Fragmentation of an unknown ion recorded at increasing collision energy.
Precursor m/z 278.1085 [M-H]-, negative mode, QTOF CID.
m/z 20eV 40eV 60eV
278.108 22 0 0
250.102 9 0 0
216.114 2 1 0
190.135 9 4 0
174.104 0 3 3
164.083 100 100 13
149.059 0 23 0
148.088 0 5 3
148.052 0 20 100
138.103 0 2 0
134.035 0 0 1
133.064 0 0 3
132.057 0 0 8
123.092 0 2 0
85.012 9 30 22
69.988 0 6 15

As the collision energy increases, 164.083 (C8H10N3O-) gives way to 148.052 (C7H6N3O-) as the dominant ion.
Question: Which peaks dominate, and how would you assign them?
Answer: 164.083 C8H10N3O-, 149.059 C7H7N3O-, 148.052 C7H6N3O-
Question: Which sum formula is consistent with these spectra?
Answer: C12H17N5OS
Question: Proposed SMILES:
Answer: CCc1nnsc1C(=O)Nc1cc(C(C)(C)C)n[nH]1
